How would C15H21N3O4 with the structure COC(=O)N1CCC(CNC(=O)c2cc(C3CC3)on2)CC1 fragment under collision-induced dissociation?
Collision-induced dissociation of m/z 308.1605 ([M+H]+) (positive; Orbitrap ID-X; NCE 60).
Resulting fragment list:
53.0385 (8, C4H5+), 55.0541 (31, C4H7+), 56.0130 (11, C2H2NO+), 67.0540 (14, C5H7+), 69.0333 (94, C4H5O+), 79.0540 (15, C6H7+), 80.0492 (8, C5H6N+), 81.0697 (21, C6H9+), 82.0649 (26, C5H8N+), 94.0649 (12, C6H8N+), 95.0489 (9, C6H7O+), 96.0806 (8, C6H10N+), 98.0963 (7, C6H12N+), 126.0548 (8, C6H8NO2+), 154.0498 (100, C7H8NO3+)
